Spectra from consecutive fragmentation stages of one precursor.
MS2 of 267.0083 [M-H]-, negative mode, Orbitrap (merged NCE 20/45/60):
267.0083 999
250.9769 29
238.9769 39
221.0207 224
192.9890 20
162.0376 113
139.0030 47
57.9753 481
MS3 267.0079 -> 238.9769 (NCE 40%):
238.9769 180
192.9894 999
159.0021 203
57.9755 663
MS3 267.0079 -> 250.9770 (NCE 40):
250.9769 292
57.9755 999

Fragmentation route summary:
C11H11N2S3- -(C2H4)-> C9H7N2S3-
C11H11N2S3- -(CH4)-> C10H7N2S3-
formula: C11H12N2S3
smiles: CSc1nc2sc3c(c2c(=S)[nH]1)CCCC3
